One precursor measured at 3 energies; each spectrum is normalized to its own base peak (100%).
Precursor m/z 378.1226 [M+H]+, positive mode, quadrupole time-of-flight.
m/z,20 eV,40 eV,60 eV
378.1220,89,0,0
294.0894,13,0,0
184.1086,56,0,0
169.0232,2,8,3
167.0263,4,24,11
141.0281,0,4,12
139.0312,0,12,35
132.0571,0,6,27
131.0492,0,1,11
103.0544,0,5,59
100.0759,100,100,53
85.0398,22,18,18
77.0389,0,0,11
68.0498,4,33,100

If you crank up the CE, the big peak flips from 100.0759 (C5H10NO+) to 68.0498 (C4H6N+).
formula	C18H20ClN3O4
smiles	COC1CC(c2nnc(C)o2)N(C(=O)C2COc3ccc(Cl)cc3C2)C1
